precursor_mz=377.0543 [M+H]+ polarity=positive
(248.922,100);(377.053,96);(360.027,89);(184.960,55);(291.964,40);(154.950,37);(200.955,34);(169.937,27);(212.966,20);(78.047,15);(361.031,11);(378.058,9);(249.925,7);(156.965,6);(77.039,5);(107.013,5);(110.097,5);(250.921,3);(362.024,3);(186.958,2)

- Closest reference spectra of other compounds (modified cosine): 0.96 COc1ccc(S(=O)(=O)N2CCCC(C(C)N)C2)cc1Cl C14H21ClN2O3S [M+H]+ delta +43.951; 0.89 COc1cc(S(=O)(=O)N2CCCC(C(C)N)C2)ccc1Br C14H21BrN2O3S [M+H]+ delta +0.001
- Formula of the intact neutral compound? C14H21BrN2O3S
- Give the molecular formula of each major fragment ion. 360.027 C14H19BrNO3S+, 248.922 C7H6BrO3S+, 184.960 C7H6BrO+
- What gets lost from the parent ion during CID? H3N (ammonia) to 360.027
- Structure, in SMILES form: COc1ccc(S(=O)(=O)N2CCCC(C(C)N)C2)cc1Br
- Instrument: Bruker timsTOF Pro 2
- Collision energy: 20/40/60 eV combined
- Collision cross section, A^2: 181.1
